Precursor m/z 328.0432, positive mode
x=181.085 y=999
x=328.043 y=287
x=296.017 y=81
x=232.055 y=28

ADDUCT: [M+H]+
CANDIDATE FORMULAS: C12H13N3O4S2 (+3.6 ppm), C9H9ClF3N5O3 (+4.0 ppm), C15H10ClN5S (+4.2 ppm), C11H9N3O9 (+6.3 ppm), C18H8F3NS (+9.1 ppm); 91 CHNOPSFCl formulas within 10 ppm
FORMULA: C12H13N3O4S2
FRAGMENTS: 296.017 C11H10N3O3S2+
SMILES: COC(=O)c1c(NS(=O)(=O)c2cccs2)nc2n1CCC2
INSTRUMENT: Bruker timsTOF Pro 2
COLLISION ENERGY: 20 eV
